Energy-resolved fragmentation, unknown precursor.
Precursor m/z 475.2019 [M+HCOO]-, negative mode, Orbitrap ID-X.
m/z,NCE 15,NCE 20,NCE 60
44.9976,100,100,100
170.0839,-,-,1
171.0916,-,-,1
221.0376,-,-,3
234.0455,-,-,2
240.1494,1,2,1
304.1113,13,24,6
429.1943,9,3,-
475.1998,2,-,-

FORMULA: C22H30N4O3S
SMILES: CC1=C(c2ccccc2)S(=O)(=O)N=C1N1CCCN(C(=O)NC2CCCCC2)CC1
NAME: N-CYCLOHEXYL-4-(4-METHYL-1,1-DIOXIDO-5-PHENYL-3-ISOTHIAZOLYL)-1,4-DIAZEPANE-1-CARBOXAMIDE
